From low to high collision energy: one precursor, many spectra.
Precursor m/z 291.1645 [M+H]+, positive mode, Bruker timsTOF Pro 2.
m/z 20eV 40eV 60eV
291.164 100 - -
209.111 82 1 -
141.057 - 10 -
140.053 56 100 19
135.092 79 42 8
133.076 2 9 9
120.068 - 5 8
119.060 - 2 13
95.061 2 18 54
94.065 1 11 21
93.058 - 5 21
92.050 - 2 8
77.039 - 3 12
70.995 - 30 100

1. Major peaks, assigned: 209.111 C11H17N2S+; 140.053 C7H10NS+; 135.092 C8H11N2+; 119.060 C7H7N2+; 95.061 C5H7N2+; 94.065 C6H8N+; 93.058 C6H7N+
2. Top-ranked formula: C15H22N4S
3. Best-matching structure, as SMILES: CC(C)c1nc(CN2CCCC2c2cnn(C)c2)cs1
